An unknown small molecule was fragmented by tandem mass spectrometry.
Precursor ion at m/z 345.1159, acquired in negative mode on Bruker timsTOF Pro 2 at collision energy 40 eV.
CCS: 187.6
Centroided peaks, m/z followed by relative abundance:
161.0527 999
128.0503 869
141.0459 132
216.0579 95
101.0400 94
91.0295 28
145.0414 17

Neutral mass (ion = [M-H]-): 345.1159 + 1.0073 = 346.1232 Da.
Taking C20H15FN4O from the 82 candidates at 10 ppm (+0.5 ppm error, RDBE 15).
Working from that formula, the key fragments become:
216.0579 C11H7FN3O-, loss of C9H7N
161.0527 C9H6FN2-, loss of C11H8N2O
141.0459 C9H5N2-, loss of C11H9FN2O
128.0503 C9H6N-, loss of C11H8FN3O
Assigned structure O=C(NCc1ccc(-n2ccnc2)c(F)c1)c1cncc2ccccc12; molecular formula C20H15FN4O.
